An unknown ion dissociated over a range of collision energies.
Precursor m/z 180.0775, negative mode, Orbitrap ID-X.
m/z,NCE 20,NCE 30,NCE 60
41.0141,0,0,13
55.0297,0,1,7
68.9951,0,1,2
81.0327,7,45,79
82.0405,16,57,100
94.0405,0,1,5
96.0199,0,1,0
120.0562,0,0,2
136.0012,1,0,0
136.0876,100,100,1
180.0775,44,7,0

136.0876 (C7H10N3-) dominates at low energy and 82.0405 (C3H4N3-) at high energy.
Which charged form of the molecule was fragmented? [M-H]-. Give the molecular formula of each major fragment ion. 136.0876 C7H10N3-; 82.0405 C3H4N3-; 81.0327 C3H3N3-. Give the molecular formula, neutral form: C8H11N3O2. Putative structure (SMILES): O=C(O)C1CCc2nncn2CC1.
